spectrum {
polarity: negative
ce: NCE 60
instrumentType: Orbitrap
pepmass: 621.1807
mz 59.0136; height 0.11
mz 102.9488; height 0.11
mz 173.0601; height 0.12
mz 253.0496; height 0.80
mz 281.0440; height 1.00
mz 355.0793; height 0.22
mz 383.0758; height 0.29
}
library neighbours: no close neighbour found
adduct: [M+HCOO]-
formula: C28H32O13
fragments: 383.0758 C20H15O8-, 281.0440 C16H9O5-, 253.0496 C15H9O4-
diagnostic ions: 59.0136 = acetate or sugar cross-ring ion
class: Lignans, neolignans and related compounds > Lignan glycosides
smiles: COc1cc(C2c3cc4c(c(OC5OC(CO)C(O)C(O)C5O)c3CC3COC(=O)C32)OCO4)cc(OC)c1OC
name: (-)-beta-Peltatin-5-o-beta-D-glucopyranoside
